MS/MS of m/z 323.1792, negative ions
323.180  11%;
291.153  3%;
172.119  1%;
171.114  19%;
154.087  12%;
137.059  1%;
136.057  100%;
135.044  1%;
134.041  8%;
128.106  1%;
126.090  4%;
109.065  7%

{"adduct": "[M-H]-", "candidate_formulas": "C16H30ClFO3 (-0.8 ppm), C17H25FN2O3 (+4.8 ppm), C14H30Cl2N4 (+5.3 ppm), C16H33ClO2S (-7.7 ppm); 27 CHNOPSFCl formulas within 10 ppm", "formula": "C17H25FN2O3", "fragments": "171.114 C8H15N2O2-, 154.087 C8H12NO2-, 136.057 C8H7FN-, 134.041 C8H5FN-, 109.065 C7H9O-", "rdbe": "6", "smiles": "COC(CNC(=O)NC1CCCCC1CO)c1ccc(F)cc1", "instrument": "Bruker timsTOF Pro 2", "collision_energy": "20/40/60 eV combined", "ccs": "179.6"}
